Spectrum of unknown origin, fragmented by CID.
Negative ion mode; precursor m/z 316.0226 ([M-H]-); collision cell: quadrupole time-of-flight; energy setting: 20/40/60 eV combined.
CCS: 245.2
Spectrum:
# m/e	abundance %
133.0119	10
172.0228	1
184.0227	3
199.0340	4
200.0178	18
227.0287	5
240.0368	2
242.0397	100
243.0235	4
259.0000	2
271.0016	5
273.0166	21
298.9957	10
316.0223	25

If [M-H]- is correct, the neutral compound is 316.0226 + 1.0073 = 317.0299 Da.
With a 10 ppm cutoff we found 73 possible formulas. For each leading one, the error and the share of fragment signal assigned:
C8H10F3N3O5S +1.7 ppm, 96%
C14H11N3O2S2 +1.9 ppm, 96%
C13H13ClFNO3S +3.2 ppm, 94%
Tie-break: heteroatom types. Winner C14H11N3O2S2 (+1.9 ppm, RDBE 11); runner-up C8H10F3N3O5S needs more element kinds.
Main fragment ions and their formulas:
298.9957 C14H7N2O2S2-, loss of ammonia (H3N)
273.0166 C13H9N2OS2-, loss of isocyanic acid (CHNO)
271.0016 C13H7N2OS2-, loss of formamide (or NH3 + CO) (CH3NO)
227.0287 C12H7N2OS-, loss of C2H3NOS
199.0340 C11H7N2S-, loss of C3H3NO2S
Rough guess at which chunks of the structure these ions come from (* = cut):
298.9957 *C(=O)CSc1nc(O)c2c(-c3ccccc3)csc2n1
273.0166 *CSc1nc(O)c2c(-c3ccccc3)csc2n1
271.0016 *CSc1nc(O)c2c(-c3ccccc3)csc2n1
227.0287 *c1nc(O)c2c(-c3ccccc3)csc2n1
Our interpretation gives 2-({4-hydroxy-5-phenylthieno[2,3-d]pyrimidin-2-yl}sulfanyl)acetamide (C14H11N3O2S2): NC(=O)CSc1nc(O)c2c(-c3ccccc3)csc2n1
